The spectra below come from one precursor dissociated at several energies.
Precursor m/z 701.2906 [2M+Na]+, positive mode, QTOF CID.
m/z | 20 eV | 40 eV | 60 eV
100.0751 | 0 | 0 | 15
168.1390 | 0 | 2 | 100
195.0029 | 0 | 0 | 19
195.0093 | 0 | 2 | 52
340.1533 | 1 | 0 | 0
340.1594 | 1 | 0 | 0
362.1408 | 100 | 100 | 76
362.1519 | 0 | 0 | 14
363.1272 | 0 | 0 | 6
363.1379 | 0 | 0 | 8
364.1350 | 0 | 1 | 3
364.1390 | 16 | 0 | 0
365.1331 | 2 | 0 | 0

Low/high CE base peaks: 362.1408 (C17H25NNaO4S+) / 168.1390 (C10H18NO+).
Q: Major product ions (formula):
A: 362.1408 C17H25NNaO4S+; 195.0093 C7H8NaO3S+; 168.1390 C10H18NO+; 100.0751 C5H10NO+
Q: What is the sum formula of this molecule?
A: C17H25NO4S
Q: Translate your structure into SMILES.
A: CC(C1CC1)N(C)C(=O)CCCOc1ccc(S(C)(=O)=O)cc1
